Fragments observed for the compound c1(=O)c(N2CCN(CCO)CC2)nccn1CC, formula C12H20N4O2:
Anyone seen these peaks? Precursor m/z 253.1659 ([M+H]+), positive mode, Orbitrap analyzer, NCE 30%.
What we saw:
mz = [88.076, 114.091, 115.087, 138.066, 166.098, 253.166];
intensity = [5.4, 6.9, 3.4, 10.8, 100.0, 5.3];
annotation = ["C4H10NO+", "C6H12NO+", "C5H11N2O+", "C6H8N3O+", "C8H12N3O+", "C12H21N4O2+"]
